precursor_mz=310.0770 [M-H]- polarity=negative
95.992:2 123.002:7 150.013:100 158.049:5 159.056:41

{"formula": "C15H13N5OS", "smiles": "CC(Nc1ncnc2sccc12)c1ccc2[nH]c(=O)[nH]c2c1", "instrument": "Bruker timsTOF Pro 2", "collision_energy": "40 eV", "ccs": "181.6"}
